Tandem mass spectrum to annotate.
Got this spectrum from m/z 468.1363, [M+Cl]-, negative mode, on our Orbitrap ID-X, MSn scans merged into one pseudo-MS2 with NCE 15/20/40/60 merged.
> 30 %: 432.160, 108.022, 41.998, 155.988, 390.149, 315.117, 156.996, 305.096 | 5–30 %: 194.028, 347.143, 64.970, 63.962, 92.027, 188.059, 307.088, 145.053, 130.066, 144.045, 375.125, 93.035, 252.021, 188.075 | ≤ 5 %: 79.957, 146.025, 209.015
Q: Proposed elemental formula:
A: C21H27N3O5S
Q: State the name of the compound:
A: N-[4-(3-{[2-(CYCLOHEX-1-EN-1-YL)ETHYL]SULFAMOYL}-4-METHOXYPHENYL)-3-METHYL-1,2-OXAZOL-5-YL]ACETAMIDE
Q: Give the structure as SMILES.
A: COc1ccc(-c2c(C)noc2NC(C)=O)cc1S(=O)(=O)NCCC1=CCCCC1
